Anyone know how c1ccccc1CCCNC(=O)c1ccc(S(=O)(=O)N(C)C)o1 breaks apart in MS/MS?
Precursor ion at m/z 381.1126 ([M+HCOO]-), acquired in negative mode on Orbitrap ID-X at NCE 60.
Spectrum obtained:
abundant, > 30 %: [44.9976]
less abundant, 5–30 %: [65.0026 [C4HO-] 110.0604 [C6H8NO-]]
low abundance, ≤ 5 %: [84.0448 [C4H6NO-] 95.0370 [C5H5NO-]]
